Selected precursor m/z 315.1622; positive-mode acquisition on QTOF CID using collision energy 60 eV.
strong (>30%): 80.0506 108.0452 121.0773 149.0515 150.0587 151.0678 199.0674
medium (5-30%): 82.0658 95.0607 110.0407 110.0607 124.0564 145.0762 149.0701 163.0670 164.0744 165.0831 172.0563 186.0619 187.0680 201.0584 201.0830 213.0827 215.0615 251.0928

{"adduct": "[M+H]+", "formula": "C17H19FN4O", "smiles": "C(=O)(c1cnc(C)nc1CC)N1CCN(C)c2ccc(F)cc21"}
